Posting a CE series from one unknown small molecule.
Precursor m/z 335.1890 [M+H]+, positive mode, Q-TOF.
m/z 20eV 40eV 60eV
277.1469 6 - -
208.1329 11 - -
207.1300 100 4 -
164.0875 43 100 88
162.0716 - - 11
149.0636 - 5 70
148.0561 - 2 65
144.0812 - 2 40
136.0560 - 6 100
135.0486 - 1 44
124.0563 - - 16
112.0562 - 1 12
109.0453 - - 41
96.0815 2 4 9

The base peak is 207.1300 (C12H16FN2+) when the collision energy is low and 136.0560 (C8H7FN+) when it is high.
Which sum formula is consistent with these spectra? C17H23FN4O2. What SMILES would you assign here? COC(C)c1noc(CN2CCC(Nc3ccc(F)cc3)CC2)n1.
